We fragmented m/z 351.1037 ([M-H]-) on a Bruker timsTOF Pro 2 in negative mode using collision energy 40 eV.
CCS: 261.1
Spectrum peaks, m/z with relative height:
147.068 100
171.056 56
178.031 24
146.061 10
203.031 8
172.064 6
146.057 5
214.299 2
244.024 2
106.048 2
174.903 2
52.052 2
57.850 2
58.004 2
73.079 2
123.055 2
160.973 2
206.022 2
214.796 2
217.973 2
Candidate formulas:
C17H16N6OS (+1.0 ppm), C12H23ClF2O7 (+2.7 ppm), C15H23Cl2FN2O2 (-3.1 ppm), C9H12F4N10O (-6.2 ppm), C16H23F3OS2 (-9.3 ppm); 103 CHNOPSFCl formulas within 10 ppm
Provide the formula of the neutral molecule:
C17H16N6OS
Deduce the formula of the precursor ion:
C17H15N6OS-
MS2 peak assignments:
171.056 C10H7N2O-; 147.068 C7H7N4-
What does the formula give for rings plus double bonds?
13
Structure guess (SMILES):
Cc1cc(C)n2nc(SC(C)c3nc4ccccc4c(=O)[nH]3)nc2n1
